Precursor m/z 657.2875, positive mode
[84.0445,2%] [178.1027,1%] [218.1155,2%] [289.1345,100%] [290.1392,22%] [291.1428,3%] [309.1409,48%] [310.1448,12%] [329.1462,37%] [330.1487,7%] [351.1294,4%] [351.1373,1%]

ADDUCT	[2M+H]+
FORMULA	C16H19F3N2O2
FRAGMENTS	309.1409 C16H19F2N2O2+; 289.1345 C16H18FN2O2+
SMILES	CC(C)(CNC(=O)C1CCC(=O)N1)c1cccc(C(F)(F)F)c1
INSTRUMENT	Bruker timsTOF Pro 2
COLLISION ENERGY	40 eV
CCS	241.4
